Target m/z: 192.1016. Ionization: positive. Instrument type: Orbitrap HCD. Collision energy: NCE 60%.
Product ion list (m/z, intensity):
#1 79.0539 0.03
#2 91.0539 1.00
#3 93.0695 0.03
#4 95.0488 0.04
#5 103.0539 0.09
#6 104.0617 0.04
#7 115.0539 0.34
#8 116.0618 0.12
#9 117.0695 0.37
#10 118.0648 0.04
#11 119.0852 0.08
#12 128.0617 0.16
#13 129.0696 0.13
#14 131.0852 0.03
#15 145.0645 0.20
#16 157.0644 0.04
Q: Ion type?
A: [M+H]+
Q: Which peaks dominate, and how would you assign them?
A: 145.0645 C10H9O+; 128.0617 C10H8+; 117.0695 C9H9+; 115.0539 C9H7+; 91.0539 C7H7+
Q: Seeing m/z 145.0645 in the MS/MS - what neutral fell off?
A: CH5NO
Q: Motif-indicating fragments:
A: 91.0539 = benzyl/tropylium
Q: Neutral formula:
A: C11H13NO2
Q: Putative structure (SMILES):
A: O=C(O)c1ccc2c(c1)CCNCC2
